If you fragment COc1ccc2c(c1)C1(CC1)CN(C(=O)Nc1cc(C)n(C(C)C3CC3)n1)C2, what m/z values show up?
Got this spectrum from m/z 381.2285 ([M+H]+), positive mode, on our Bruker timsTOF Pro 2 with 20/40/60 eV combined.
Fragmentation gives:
124.051 , 24 = C5H6N3O+
158.073 , 47 = C9H8N3+
160.076 , 20 = C10H10NO+
173.096 , 49 = C12H13O+
188.107 , 23 = C12H14NO+
190.123 , 77 = C12H16NO+
313.166 , 63 = C17H21N4O2+
381.229 , 100 = C22H29N4O2+
CCS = 203.6
